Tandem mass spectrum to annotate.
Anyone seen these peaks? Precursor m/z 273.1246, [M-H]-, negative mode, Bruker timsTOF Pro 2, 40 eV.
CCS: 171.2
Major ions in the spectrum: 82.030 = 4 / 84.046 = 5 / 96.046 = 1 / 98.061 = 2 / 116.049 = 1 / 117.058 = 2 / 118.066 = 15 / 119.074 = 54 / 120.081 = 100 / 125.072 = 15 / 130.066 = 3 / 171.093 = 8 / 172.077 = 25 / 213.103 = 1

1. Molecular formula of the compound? C15H18N2O3
2. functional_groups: carboxylic acid, aniline nitrogen, benzene ring
3. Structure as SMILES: Cc1ccc(NCc2c(C)noc2C)c(C)c1C(=O)O
